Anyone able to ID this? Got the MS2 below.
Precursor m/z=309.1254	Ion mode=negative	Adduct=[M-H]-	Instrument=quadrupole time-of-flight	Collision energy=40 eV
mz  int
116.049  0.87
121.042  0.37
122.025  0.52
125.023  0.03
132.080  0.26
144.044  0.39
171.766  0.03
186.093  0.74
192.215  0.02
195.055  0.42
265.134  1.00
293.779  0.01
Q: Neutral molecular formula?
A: C18H18N2O3
Q: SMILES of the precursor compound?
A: O=C(O)c1cncc(C(=O)N2CCCCCc3ccccc32)c1
